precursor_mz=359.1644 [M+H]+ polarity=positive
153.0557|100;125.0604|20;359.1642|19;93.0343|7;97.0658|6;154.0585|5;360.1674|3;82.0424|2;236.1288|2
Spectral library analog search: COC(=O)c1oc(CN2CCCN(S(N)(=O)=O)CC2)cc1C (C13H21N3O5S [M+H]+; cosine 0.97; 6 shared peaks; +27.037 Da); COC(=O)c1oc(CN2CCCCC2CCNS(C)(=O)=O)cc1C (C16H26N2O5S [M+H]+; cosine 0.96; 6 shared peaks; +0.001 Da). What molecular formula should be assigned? C16H26N2O5S. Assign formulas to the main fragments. 153.0557 C8H9O3+, 125.0604 C7H9O2+, 93.0343 C6H5O+. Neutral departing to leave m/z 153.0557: C8H18N2O2S. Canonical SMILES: O=S(=O)(CCC)NC1CCN(Cc2cc(C)c(C(=O)OC)o2)CC1. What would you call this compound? methyl 3-methyl-5-{[4-(propane-1-sulfonamido)piperidin-1-yl]methyl}furan-2-carboxylate. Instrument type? Bruker timsTOF Pro 2. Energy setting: stepped 20/40/60 eV. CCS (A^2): 185.9.
